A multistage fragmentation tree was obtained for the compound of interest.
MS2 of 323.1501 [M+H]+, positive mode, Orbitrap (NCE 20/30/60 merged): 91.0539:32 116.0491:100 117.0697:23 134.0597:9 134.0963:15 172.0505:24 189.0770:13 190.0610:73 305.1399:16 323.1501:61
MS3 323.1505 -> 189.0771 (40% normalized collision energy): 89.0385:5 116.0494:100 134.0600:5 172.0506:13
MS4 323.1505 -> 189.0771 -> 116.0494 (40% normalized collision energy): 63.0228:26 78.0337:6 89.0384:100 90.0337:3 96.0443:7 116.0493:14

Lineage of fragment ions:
C18H19N4O2+ -(C9H10O)-> C9H9N4O+ -(CH3N3O)-> C8H6N+
1. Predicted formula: C18H18N4O2
2. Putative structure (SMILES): C(c1ccccc1)C(CO)NC(=O)c1cc(-c2ccccn2)n[nH]1
